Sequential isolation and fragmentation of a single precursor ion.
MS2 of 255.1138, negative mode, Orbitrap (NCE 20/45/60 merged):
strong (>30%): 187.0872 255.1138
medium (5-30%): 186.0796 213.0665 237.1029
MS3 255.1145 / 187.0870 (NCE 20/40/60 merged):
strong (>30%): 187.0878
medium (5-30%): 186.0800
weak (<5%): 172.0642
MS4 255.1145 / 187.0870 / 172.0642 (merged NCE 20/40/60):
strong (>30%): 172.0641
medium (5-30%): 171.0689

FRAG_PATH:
C15H15N2O2-, minus C4H4O gives C11H11N2O-, minus CH3 gives C10H8N2O-
1. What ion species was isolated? [M-H]-
2. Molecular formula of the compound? C15H16N2O2
3. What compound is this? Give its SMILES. Cc1cc2[nH]c(=O)cc(C)c2cc1NC(=O)C1CC1
